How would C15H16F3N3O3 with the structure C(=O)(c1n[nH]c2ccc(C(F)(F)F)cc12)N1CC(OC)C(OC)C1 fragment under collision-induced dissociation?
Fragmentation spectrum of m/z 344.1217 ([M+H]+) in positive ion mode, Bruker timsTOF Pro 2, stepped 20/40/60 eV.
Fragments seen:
30-100% | 213.0276,344.1224
5-30% | 100.0764,165.0267,312.0962,132.1026,157.0265,68.0499,158.0222,185.0330,286.0811
0-5% | 138.0157
